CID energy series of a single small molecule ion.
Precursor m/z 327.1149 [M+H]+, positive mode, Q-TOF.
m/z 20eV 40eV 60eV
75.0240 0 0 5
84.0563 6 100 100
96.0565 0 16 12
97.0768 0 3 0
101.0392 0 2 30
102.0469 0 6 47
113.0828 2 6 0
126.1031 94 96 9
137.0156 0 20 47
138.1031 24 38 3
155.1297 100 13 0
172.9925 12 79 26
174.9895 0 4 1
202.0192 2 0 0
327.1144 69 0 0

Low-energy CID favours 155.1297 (C7H15N4+), whereas high-energy CID favours 84.0563 (C3H6N3+).
What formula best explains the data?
C15H20Cl2N4
Connectivity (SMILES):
CCCn1c(C)nnc1CNC(C)c1ccc(Cl)cc1Cl
